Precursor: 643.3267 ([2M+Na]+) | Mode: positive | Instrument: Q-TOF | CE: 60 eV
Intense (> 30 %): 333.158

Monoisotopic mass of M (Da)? 310.1681
Anyone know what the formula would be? C19H22N2O2
Fragment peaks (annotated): 333.158 C19H22N2NaO2+
